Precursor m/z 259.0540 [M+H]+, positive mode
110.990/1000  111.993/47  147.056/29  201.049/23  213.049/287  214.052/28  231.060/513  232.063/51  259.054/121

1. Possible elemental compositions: C7H9F3N2O5 (+1.4 ppm), C13H10N2O2S (+1.6 ppm), C10H8F2N2O4 (+5.9 ppm), C15H11ClO2 (+7.6 ppm); 34 CHNOPSFCl formulas within 10 ppm
2. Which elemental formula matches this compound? C13H10N2O2S
3. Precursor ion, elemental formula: C13H11N2O2S+
4. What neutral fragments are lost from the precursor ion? CO (carbon monoxide) to 231.060
5. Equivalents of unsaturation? 10
6. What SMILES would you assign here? O=C1CN(C(=O)c2cccs2)c2ccccc2N1
7. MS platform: Bruker timsTOF Pro 2
8. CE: 20 eV
9. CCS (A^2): 153.5
